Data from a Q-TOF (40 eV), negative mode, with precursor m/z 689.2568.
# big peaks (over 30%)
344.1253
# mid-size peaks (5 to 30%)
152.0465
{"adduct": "[2M-H]-", "neutral_mass": "345.1325", "formula": "C17H19N3O5", "precursor_ion": "C34H37N6O10-", "fragments": "344.1253 C17H18N3O5-, 152.0465 C6H6N3O2-", "smiles": "COc1ccccc1CC(CNC(=O)c1ccc(=O)n(C)n1)C(=O)O"}
